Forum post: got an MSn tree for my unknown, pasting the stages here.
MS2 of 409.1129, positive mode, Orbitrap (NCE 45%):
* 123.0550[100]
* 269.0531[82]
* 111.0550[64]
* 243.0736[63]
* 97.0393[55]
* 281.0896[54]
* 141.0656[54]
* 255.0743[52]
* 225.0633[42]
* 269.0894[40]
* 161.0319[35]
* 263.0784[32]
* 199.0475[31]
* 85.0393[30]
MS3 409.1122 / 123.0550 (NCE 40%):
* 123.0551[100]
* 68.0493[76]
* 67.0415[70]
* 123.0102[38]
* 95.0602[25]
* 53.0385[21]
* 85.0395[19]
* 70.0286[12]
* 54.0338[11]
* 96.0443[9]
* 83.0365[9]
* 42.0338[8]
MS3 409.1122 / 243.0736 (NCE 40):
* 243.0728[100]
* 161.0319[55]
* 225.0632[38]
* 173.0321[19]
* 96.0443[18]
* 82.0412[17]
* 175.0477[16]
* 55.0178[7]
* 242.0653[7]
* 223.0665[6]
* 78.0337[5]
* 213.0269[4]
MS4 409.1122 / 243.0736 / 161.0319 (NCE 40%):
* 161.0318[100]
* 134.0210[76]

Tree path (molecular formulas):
C18H16F3N4O4+, minus C12H9F3N2O3 gives C6H7N2O+
C18H16F3N4O4+, minus C7H6N2O3 gives C11H10F3N2O+, minus C5H6O gives C6H4F3N2+
ADDUCT	[M+H]+
FORMULA	C18H15F3N4O4
NAME	Contezolid
SMILES	O=C1C=CN(c2c(F)cc(N3CC(CNc4ccon4)OC3=O)c(F)c2F)CC1
